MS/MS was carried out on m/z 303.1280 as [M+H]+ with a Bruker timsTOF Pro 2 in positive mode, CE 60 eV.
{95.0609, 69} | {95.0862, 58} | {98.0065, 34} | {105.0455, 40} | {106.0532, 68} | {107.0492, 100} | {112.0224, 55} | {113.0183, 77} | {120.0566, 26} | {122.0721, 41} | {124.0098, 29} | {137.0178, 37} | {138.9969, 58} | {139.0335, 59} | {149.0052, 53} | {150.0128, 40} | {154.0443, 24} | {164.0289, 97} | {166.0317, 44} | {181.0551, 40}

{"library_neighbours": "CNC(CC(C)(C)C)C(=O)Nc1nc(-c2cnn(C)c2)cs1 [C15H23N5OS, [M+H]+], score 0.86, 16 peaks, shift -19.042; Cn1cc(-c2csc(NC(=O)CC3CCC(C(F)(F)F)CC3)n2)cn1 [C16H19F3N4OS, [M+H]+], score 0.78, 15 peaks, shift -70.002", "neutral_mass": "302.1201", "candidate_formulas": "C15H18N4OS (+2.0 ppm), C13H25Cl2FO2 (-2.8 ppm), C17H16F2N2O (-7.8 ppm); 40 CHNOPSFCl formulas within 10 ppm", "formula": "C15H18N4OS", "fragments": "164.0289 C7H6N3S+, 113.0183 C4H5N2S+, 107.0492 C7H7O+", "smiles": "Cn1cc(-c2csc(NC(=O)CC3=CCCCC3)n2)cn1"}
